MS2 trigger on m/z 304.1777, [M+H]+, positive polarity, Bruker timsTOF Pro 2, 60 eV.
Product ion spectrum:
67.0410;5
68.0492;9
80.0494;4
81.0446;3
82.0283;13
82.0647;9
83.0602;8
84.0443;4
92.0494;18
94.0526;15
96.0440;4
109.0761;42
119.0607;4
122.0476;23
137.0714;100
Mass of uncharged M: 303.1695. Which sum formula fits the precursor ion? C15H22N5O2+. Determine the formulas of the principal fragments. 137.0714 C7H9N2O+; 109.0761 C6H9N2+; 94.0526 C5H6N2+; 92.0494 C6H6N+; 82.0283 C4H4NO+. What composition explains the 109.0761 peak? C6H9N2+. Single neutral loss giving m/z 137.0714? C8H13N3O. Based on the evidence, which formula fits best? C15H21N5O2. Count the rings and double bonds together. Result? 8. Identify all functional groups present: amide; pyrazole. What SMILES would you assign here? CCc1nn(C)cc1C(=O)NC1CCOC1c1cnn(C)c1.
